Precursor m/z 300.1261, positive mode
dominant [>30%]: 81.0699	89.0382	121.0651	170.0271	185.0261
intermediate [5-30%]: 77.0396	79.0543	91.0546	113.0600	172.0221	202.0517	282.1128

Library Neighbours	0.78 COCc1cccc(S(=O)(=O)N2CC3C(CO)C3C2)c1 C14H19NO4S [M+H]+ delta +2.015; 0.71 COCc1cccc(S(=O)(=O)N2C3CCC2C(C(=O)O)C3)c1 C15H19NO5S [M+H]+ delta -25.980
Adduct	[M+H]+
Formula	C14H21NO4S
Rdbe	5
Groups	alcohol; methoxy; sulfonamide; benzene ring
Smiles	COCc1cccc(S(=O)(=O)NC2CCC(CO)C2)c1
Name	N-[(1S,3R)-3-(hydroxymethyl)cyclopentyl]-3-(methoxymethyl)benzene-1-sulfonamide
Instrument	Bruker timsTOF Pro 2
Collision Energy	20/40/60 eV combined
Ccs	162.4
